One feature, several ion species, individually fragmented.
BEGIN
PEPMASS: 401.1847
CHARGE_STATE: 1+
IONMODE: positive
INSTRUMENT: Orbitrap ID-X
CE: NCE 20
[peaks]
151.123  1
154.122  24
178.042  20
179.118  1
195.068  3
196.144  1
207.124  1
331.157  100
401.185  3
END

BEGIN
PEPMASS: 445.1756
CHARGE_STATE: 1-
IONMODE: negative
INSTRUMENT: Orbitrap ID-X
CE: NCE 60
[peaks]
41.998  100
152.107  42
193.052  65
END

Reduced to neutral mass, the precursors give 400.1774 from 401.1847 as [M+H]+, 400.1774 from 445.1756 as [M+HCOO]-.
Based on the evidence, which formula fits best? C20H25ClN6O
Give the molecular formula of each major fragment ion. from the [M+HCOO]- precursor, 152.107 C7H12N4-; 41.998 CNO-
Identify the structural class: Organoheterocyclic compounds > Indoles and derivatives > Indoles
Structure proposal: O=C(CC1(Cn2cnnn2)CCCCC1)NCCc1c[nH]c2ccc(Cl)cc12
